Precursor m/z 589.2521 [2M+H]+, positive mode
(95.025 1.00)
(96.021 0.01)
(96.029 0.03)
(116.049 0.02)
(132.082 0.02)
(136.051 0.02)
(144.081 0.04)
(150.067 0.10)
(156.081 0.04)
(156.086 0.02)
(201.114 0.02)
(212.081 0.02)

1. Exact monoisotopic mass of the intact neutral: 294.1229
2. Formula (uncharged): C15H14N6O
3. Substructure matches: amide, benzene ring, pyrazole
4. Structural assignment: c1c(-c2ccccc2)nnn1C1CN(C(=O)c2cc[nH]n2)C1
5. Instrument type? Bruker timsTOF Pro 2
6. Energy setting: 60 eV
7. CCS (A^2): 230.8
